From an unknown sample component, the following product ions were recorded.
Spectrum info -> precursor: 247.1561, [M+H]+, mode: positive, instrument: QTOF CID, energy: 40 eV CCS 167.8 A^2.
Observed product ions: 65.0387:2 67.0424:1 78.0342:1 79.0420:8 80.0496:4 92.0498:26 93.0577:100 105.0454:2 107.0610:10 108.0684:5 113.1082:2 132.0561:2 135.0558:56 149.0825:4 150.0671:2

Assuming [M+H]+, subtracting the adduct gives 247.1561 - 1.0073 = 246.1488 Da for the neutral.
The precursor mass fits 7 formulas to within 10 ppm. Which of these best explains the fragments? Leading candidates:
C10H19FN4O2 -1.5 ppm, 54%
C13H18N4O +3.1 ppm, 100%
C11H23N2O2P -3.6 ppm, 54%
C8H18F4N4 +8.4 ppm, 48%
C13H18N4O (+3.1 ppm, RDBE 7) gives the best fit to the product ions.
The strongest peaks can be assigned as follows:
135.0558 C7H7N2O+, loss of C6H12N2
107.0610 C6H7N2+, loss of C7H12N2O
93.0577 C6H7N+, loss of C7H12N3O
92.0498 C6H6N+, loss of C7H13N3O
79.0420 C5H5N+, loss of C8H14N3O
Confirmed: CC(C)(C)Cc1nnc(NCc2cccnc2)o1 (C13H18N4O).
